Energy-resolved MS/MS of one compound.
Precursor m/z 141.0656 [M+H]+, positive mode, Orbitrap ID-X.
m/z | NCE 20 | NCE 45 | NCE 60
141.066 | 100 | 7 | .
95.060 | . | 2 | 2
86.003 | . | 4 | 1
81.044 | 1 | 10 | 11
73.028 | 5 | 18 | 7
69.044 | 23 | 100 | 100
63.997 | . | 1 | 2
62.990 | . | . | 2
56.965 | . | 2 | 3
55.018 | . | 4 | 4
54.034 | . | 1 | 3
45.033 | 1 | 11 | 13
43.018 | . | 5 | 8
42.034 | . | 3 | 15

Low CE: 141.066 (C6H9N2O2+) most intense. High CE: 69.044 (C3H5N2+) most intense.
FRAGMENTS: 81.044 C4H5N2+, 73.028 C3H5O2+, 69.044 C3H5N2+, 45.033 C2H5O+
FORMULA: C6H8N2O2
CLASS: Organoheterocyclic compounds / Azoles
SMILES: O=C(O)CCn1ccnc1
